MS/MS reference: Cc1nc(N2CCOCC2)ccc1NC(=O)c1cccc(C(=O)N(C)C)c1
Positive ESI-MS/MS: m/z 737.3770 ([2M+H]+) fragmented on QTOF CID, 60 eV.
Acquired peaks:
-----
280.107,21 [C16H14N3O2+]
324.134,271 [C18H18N3O3+]
325.166,44 [C18H21N4O2+]
369.193,999 [C20H25N4O3+]
-----
CCS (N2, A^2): 271.4
